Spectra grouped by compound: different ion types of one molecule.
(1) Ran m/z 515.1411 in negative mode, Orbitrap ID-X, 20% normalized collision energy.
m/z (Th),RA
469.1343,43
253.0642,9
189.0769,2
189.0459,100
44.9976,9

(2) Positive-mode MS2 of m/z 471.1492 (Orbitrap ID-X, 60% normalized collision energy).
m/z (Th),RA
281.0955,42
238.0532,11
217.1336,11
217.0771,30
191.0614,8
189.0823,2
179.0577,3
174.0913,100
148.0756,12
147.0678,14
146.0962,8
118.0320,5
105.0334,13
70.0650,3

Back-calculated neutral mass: 470.1429 from 515.1411 as [M+HCOO]-, 470.1419 from 471.1492 as [M+H]+.
Q: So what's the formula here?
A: C23H23FN4O4S
Q: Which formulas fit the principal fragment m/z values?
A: from the [M+H]+ precursor, 281.0955 C13H17N2O3S+; 238.0532 C11H12NO3S+; 217.0771 C12H10FN2O+; 148.0756 C9H10NO+; 105.0334 C7H5O+
Q: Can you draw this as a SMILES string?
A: O=C(NCCn1nc(-c2ccc(F)cc2)ccc1=O)c1ccc(S(=O)(=O)N2CCCC2)cc1
